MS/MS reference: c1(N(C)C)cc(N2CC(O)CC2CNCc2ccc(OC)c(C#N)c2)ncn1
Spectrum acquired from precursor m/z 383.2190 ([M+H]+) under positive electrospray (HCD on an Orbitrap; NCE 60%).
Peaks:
pk 91.054 0.17 "C7H7+"
pk 95.060 0.05 "C5H7N2+"
pk 146.060 0.34 "C9H8NO+"
pk 151.098 0.06 "C7H11N4+"
pk 163.098 0.18 "C8H11N4+"
pk 177.114 0.06 "C9H13N4+"
pk 203.129 0.26 "C11H15N4+"
pk 221.140 1.00 "C11H17N4O+"
